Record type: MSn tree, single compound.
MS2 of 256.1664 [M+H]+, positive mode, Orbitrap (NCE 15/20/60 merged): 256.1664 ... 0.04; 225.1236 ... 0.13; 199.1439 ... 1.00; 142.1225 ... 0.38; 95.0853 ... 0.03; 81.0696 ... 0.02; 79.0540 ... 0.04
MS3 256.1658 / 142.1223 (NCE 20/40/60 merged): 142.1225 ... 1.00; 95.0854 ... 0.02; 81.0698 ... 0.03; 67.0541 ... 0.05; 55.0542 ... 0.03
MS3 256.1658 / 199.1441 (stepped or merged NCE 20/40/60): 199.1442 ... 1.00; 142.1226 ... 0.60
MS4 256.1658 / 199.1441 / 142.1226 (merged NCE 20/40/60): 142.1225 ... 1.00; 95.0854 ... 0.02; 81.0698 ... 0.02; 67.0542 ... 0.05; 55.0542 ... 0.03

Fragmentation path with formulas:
C12H22N3O3+, minus C4H6N2O2 gives C8H16NO+
C12H22N3O3+, minus C2H3NO gives C10H19N2O2+, minus C2H3NO gives C8H16NO+
Formula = C12H21N3O3
Smiles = C1CN(C(=O)CNC(=O)NC)CC12CCOCC2
